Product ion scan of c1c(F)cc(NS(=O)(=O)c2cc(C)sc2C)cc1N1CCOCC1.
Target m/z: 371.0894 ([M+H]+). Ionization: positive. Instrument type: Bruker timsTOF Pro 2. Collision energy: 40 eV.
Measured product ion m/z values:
111.027:10[C6H7S+] 111.049:4 112.034:7[C6H8S+] 112.056:5[C6H7FN+] 124.056:4[C7H7FN+] 125.064:5 138.059:11 138.072:3[C8H9FN+] 139.073:8 151.067:11[C8H8FN2+] 152.075:17 165.083:16[C9H10FN2+] 166.090:6 168.082:47[C9H11FNO+] 169.090:52 174.989:4[C6H7O2S2+] 181.078:11[C9H10FN2O+] 195.093:13[C10H12FN2O+] 196.101:100 307.129:4
CCS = 189.6
